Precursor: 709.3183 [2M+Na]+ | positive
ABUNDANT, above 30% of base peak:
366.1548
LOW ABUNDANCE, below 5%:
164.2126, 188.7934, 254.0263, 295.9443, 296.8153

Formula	C17H21N5O3
Instrument	Bruker timsTOF Pro 2
Collision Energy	40 eV
Ccs	250.4
